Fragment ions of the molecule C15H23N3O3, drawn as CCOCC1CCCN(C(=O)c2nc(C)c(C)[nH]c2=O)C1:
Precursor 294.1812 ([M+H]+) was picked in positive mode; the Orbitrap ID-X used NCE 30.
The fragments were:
44.0495 : 7 C2H6N+
96.0806 : 3 C6H10N+
98.0962 : 47 C6H12N+
105.0696 : 4
125.0708 : 3 C6H9N2O+
141.0657 : 36
142.1224 : 11 C8H16NO+
144.1381 : 65 C8H18NO+
151.0502 : 4 C7H7N2O2+
159.0551 : 8
169.0607 : 100
248.1393 : 31 C13H18N3O2+
294.1812 : 38 C15H24N3O3+
